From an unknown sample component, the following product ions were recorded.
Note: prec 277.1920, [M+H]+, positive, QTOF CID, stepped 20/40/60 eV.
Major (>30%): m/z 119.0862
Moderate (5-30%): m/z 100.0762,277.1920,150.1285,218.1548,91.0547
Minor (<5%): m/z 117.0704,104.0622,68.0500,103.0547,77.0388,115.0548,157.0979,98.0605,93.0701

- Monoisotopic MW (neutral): 276.1838
- Report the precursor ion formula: C16H25N2O2+
- Major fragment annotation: 218.1548 C14H20NO+, 150.1285 C10H16N+, 119.0862 C9H11+, 100.0762 C5H10NO+, 91.0547 C7H7+
- What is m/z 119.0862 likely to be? C9H11+
- From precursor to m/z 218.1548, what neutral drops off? C2H5NO
- Class-specific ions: 91.0547 = benzyl/tropylium; 77.0388 = phenyl
- What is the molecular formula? C16H24N2O2
- In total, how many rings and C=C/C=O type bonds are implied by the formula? 6
- Which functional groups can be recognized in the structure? amide; methoxy; secondary amine; benzene ring; pyrrolidine
- Top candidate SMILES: COC1CNC(C(=O)N(C)Cc2cc(C)ccc2C)C1
